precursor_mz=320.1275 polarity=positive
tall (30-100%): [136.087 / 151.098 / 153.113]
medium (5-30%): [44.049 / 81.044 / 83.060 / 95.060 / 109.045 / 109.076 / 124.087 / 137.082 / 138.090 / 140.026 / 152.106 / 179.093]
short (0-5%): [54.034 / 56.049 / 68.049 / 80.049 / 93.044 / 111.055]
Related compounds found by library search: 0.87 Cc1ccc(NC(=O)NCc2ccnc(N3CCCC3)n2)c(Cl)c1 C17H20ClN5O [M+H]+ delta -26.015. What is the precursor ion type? [M+H]+. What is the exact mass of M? 319.1200. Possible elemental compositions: C10H15F2N7O3 (-0.7 ppm), C15H18ClN5O (+0.7 ppm), C15H26ClNS2 (+2.2 ppm), C13H14FN7O2 (+2.9 ppm), C14H23Cl2N3O (-5.0 ppm); 26 CHNOPSFCl formulas within 5 ppm. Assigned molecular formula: C15H18ClN5O. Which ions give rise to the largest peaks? 179.093 C8H11N4O+; 153.113 C7H13N4+; 152.106 C7H12N4+; 151.098 C7H11N4+; 136.087 C7H10N3+; 124.087 C6H10N3+; 81.044 C4H5N2+; 44.049 C2H6N+. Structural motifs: urea, benzene ring, pyrimidine, aryl chloride. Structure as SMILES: c1cc(NC(=O)NCc2ccnc(N(C)C)n2)cc(Cl)c1C. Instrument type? Orbitrap ID-X. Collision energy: 60% (normalized).
